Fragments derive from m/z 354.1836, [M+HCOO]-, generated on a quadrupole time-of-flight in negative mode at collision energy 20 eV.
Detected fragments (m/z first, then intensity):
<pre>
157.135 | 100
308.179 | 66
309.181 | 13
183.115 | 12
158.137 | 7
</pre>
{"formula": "C16H24FN3O2", "rdbe": "6", "smiles": "CCCNC(=O)C(CCC)NC(=O)NCc1ccc(F)cc1"}
